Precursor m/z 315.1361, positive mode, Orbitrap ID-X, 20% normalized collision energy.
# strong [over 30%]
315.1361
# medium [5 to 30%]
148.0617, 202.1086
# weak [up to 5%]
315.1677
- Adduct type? [M+H]+
- Which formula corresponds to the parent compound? C15H15FN6O
- Can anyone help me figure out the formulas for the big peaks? 202.1086 C10H12N5+; 148.0617 C6H6N5+
- Molecular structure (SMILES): Fc1ccc(OCC2CCN(c3ncnc4nc[nH]c34)C2)nc1
